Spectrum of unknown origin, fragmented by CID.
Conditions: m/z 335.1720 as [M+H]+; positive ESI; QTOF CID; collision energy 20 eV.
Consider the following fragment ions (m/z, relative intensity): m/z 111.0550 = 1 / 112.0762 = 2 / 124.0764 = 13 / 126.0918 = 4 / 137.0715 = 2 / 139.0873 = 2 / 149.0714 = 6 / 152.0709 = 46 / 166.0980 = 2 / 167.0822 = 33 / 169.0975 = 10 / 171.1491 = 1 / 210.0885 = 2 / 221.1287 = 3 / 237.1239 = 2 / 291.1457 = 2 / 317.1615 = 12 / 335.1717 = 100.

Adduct [M+H]+ -> M = 335.1720 - 1.0073 = 334.1647 Da
Note: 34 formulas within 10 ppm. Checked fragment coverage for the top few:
C13H23FN4O5 -1.6 ppm, 90%
C16H22N4O4 +1.9 ppm, 99%
C11H23ClN8O2 +4.4 ppm, 95%
C10H23N8O3P +4.9 ppm, 99%
Fragment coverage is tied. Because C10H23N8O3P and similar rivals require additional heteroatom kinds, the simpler C16H22N4O4 is chosen (+1.9 ppm; RDBE 8).
With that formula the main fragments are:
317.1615 C16H21N4O3+, loss of water (H2O)
169.0975 C8H13N2O2+, loss of C8H10N2O2
167.0822 C8H11N2O2+, loss of C8H12N2O2
152.0709 C8H10NO2+, loss of C8H13N3O2
124.0764 C7H10NO+, loss of C9H13N3O3
Possible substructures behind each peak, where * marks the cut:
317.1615 *CC(NC(=O)c1oc(C(C)C)nc1C)C(C*)Oc1cnn(C)c1
152.0709 *C(=O)c1oc(C(C)C)nc1C
124.0764 *c1oc(C(C)C)nc1C
Pretty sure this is 4-methyl-N-[(3S,4S)-4-[(1-methyl-1H-pyrazol-4-yl)oxy]oxolan-3-yl]-2-(propan-2-yl)-1,3-oxazole-5-carboxamide, C16H22N4O4, SMILES Cc1nc(C(C)C)oc1C(=O)NC1COCC1Oc1cnn(C)c1.
